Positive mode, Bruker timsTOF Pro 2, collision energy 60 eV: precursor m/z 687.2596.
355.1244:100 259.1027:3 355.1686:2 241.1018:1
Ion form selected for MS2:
[2M+Na]+
What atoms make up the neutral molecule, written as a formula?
C15H19F3N2O3
In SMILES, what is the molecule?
CC(Oc1ncccc1C(=O)NCC1(CO)CCC1)C(F)(F)F
